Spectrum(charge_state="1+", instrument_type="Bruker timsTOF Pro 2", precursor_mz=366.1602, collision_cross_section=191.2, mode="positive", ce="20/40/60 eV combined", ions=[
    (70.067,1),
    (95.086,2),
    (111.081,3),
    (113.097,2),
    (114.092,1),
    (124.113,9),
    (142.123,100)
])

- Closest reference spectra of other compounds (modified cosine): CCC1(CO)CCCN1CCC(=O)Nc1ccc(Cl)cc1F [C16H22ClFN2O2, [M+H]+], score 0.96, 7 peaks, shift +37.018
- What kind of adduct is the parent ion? [M+H]+
- Candidate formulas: C10H22F3N5O6 (+1.9 ppm), C16H23N5O3S (+2.1 ppm), C10H26Cl2FN7O2 (+5.5 ppm); 70 CHNOPSFCl formulas within 10 ppm
- Predicted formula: C16H23N5O3S
- Neutral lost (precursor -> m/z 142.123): C8H8N4O2S
- Structural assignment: CCC1(CO)CCCN1Cc1nnnn1-c1ccc(S(C)(=O)=O)cc1
